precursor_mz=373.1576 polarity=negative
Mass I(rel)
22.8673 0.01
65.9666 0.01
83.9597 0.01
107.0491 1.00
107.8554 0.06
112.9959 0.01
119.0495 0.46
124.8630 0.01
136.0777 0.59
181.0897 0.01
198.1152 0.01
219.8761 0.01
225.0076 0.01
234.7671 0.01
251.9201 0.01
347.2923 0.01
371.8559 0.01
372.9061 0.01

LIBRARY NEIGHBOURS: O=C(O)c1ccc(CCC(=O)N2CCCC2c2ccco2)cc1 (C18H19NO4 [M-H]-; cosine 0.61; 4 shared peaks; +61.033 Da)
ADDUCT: [M+HCOO]-
FORMULA: C16H22F2N2O3
FRAGMENTS: 119.0495 C8H7O-; 107.0491 C7H7O-
GROUPS: alcohol, urea, benzene ring
SMILES: O=C(NCCc1ccccc1OC(F)F)NC1CCCCC1O
INSTRUMENT: Bruker timsTOF Pro 2
COLLISION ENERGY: 60 eV
CCS: 178.7
